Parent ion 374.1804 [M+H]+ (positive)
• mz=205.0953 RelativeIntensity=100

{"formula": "C16H22F3N5O2", "smiles": "CC(=O)NC(C)(C)c1noc(C(C)c2c(C)nn(CC(F)(F)F)c2C)n1", "instrument": "Bruker timsTOF Pro 2", "collision_energy": "40 eV", "ccs": "182.4"}
